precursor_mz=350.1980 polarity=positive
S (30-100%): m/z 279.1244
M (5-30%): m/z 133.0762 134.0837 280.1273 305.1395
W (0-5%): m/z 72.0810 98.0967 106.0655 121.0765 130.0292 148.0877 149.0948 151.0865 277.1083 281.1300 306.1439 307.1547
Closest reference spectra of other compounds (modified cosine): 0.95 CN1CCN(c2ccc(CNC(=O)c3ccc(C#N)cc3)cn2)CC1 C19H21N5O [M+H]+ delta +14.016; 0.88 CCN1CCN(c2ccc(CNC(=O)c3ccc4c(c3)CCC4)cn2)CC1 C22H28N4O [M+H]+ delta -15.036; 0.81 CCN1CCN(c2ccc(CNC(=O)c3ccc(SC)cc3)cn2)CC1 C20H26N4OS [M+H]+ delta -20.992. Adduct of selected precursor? [M+H]+. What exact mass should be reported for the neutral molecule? 349.1903. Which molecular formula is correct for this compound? C20H23N5O. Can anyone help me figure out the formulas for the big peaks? 307.1547 C18H19N4O+, 305.1395 C18H17N4O+, 279.1244 C16H15N4O+, 148.0877 C8H10N3+, 134.0837 C8H10N2+, 133.0762 C8H9N2+, 130.0292 C8H4NO+, 106.0655 C7H8N+. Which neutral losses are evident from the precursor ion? C2H7N (dimethylamine or ethylamine) to 305.1395. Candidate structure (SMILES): CCN1CCN(c2ccc(CNC(=O)c3ccc(C#N)cc3)cn2)CC1. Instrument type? Bruker timsTOF Pro 2. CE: 40 eV. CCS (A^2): 196.4.
